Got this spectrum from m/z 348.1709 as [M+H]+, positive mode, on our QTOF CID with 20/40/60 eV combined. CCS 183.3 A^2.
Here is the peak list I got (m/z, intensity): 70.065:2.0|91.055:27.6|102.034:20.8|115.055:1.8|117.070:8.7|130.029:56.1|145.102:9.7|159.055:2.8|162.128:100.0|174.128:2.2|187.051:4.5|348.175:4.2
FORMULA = C21H21N3O2
NAME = N-[2-(2-benzylpyrrolidin-1-yl)-2-oxoethyl]-4-cyanobenzamide
SMILES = N#Cc1ccc(C(=O)NCC(=O)N2CCCC2Cc2ccccc2)cc1
